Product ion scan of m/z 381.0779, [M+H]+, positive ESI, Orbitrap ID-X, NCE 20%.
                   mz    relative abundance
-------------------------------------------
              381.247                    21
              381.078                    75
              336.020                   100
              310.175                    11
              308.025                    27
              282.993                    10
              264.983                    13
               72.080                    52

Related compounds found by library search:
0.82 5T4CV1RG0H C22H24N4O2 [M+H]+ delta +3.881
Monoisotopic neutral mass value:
380.0710
What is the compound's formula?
C16H17ClN4O3S
MS2 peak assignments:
336.020 C14H11ClN3O3S+, 308.025 C13H11ClN3O2S+, 72.080 C4H10N+
Candidate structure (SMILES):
n1c(N(CCN(C)C)C(=O)c2ccno2)sc2c(Cl)ccc(OC)c12
